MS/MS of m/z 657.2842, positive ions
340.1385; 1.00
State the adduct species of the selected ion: [2M+Na]+. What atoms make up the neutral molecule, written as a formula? C15H19N5O3. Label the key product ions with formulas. 340.1385 C15H19N5NaO3+. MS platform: Bruker timsTOF Pro 2. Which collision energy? 20/40/60 eV combined. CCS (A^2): 250.9.
